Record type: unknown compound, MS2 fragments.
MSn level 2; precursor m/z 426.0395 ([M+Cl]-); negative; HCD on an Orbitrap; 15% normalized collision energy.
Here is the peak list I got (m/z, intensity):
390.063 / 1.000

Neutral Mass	391.0701
Precursor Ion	C16H16ClF3NO5S-
Fragments	390.063 C16H15F3NO5S-
Neutral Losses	ClH (hydrogen chloride) to 390.063
Formula	C16H16F3NO5S
Rdbe	8
Groups	alcohol; sulfonamide; benzene ring; furan; trifluoromethyl
Smiles	c1ccoc1C(O)(CNS(=O)(=O)c1ccc(OC(F)(F)F)cc1)C1CC1
